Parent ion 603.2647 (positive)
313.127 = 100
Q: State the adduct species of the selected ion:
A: [2M+Na]+
Q: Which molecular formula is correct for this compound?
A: C14H18N4O3
Q: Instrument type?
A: Bruker timsTOF Pro 2
Q: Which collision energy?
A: 20/40/60 eV combined
Q: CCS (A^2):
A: 240.1
